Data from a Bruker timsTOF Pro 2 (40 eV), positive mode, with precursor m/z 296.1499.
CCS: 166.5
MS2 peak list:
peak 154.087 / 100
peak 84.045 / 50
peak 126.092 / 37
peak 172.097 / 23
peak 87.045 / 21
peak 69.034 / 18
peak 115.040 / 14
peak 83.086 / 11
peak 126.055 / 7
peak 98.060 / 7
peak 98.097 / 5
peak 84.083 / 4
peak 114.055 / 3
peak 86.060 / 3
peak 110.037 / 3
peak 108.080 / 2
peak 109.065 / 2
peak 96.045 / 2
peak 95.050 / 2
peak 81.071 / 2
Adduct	[M+H]+
Formula	C15H21NO5
Smiles	c1(OC(C)CNC(=O)C(C)CC(=O)O)ccccc1OC
